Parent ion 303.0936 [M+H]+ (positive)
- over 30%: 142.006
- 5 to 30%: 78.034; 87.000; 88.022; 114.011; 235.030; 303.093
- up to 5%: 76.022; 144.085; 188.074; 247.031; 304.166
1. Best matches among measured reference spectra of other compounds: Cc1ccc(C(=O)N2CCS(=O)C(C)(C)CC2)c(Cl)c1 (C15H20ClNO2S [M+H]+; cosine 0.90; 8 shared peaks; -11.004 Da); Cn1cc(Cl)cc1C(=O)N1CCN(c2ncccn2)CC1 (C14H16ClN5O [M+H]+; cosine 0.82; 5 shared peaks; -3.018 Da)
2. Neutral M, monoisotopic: 302.0856
3. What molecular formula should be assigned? C13H19ClN2O2S
4. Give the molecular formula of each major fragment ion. 235.030 C8H12ClN2O2S+; 142.006 C6H5ClNO+; 114.011 C5H5ClN+; 88.022 C3H6NS+; 78.034 C5H4N+
5. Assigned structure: O=C(c1cc(Cl)cn1C)N1CCS(=O)C(C)(C)CC1
6. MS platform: Bruker timsTOF Pro 2
7. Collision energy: 20/40/60 eV combined
8. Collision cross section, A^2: 164.6
